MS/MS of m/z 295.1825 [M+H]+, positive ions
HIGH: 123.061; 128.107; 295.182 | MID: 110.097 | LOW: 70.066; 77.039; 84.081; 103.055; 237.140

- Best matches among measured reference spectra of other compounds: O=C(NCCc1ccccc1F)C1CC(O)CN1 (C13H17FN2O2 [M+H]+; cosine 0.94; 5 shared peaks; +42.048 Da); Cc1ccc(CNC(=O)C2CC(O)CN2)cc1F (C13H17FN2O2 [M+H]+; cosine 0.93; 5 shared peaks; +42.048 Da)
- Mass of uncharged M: 294.1744
- Formula: C16H23FN2O2
- Exercise: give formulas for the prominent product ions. 128.107 C7H14NO+; 123.061 C8H8F+; 110.097 C7H12N+; 103.055 C8H7+
- Molecular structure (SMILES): Cc1cc(CNC(=O)CN2CC(C)OC(C)C2)ccc1F
- Instrument: Bruker timsTOF Pro 2
- CE: 20/40/60 eV combined
- CCS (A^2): 177.0
